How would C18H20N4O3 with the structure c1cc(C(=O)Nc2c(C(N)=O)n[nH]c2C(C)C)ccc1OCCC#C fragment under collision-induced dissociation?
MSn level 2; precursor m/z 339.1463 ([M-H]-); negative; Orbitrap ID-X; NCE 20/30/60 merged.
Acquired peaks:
m/z 339.146 intensidad 100
m/z 244.109 intensidad 34
m/z 41.998 intensidad 30
m/z 296.140 intensidad 29
m/z 321.135 intensidad 25
m/z 93.034 intensidad 15
m/z 149.083 intensidad 11
m/z 124.087 intensidad 11
